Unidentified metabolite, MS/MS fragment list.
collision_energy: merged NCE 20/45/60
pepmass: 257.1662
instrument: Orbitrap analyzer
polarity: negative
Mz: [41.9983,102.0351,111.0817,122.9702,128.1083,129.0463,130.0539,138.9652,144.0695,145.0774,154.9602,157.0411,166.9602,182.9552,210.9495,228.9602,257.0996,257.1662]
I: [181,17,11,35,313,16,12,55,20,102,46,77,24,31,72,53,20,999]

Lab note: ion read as [M-H]-, so M = 257.1662 + 1.0073 = 258.1735 Da.
Mass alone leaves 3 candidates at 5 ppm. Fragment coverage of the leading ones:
C16H22N2O +1.0 ppm, 70%
C6H20F2N8O +2.6 ppm, 0%
C13H23FN2O2 -3.4 ppm, 47%
The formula C16H22N2O best accounts for the observed fragments, at +1.0 ppm and RDBE 7.
Taking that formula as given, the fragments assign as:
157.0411 C9H5N2O-, loss of C7H16
145.0774 C9H9N2-, loss of C7H12O
128.1083 C7H14NO-, loss of C9H7N
41.9983 CNO-, loss of C15H21N; cyanate
Matched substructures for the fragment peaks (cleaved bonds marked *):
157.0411 *C(=O)Nc1c(*)[nH]c2ccccc12
145.0774 *Nc1c(C)[nH]c2ccccc12
128.1083 *NC(=O)CCC(C)(C)C
Best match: c1ccc2c(NC(=O)CCC(C)(C)C)c(C)[nH]c2c1 [C16H22N2O]
